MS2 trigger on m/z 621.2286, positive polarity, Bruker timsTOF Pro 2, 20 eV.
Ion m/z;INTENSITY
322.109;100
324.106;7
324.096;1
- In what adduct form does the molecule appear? [2M+Na]+
- Neutral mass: 299.1191
- Formula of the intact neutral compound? C14H21NO4S
